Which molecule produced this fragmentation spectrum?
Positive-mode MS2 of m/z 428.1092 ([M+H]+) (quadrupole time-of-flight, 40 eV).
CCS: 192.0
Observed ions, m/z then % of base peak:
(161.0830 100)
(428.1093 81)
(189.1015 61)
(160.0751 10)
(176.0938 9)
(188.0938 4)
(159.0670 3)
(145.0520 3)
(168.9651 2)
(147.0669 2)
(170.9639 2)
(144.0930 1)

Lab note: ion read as [M+H]+, so M = 428.1092 - 1.0073 = 427.1019 Da.
The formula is C20H22BrN5O (+2.7 ppm, RDBE 12).
Main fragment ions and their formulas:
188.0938 C9H10N5+, loss of C11H13BrO
176.0938 C8H10N5+, loss of C12H13BrO
161.0830 C8H9N4+, loss of C12H14BrNO
159.0670 C8H7N4+, loss of C12H16BrNO
Rough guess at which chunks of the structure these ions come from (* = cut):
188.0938 *CNc1ccc2nnc(C3CC3)n2n1
176.0938 *Nc1ccc2nnc(C3CC3)n2n1
161.0830 *c1ccc2nnc(C3CC3)n2n1
159.0670 *c1ccc2nnc(C3CC3)n2n1
We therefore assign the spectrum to Brc1cccc(C2(CNc3ccc4nnc(C5CC5)n4n3)CCOCC2)c1, a compound of formula C20H22BrN5O.
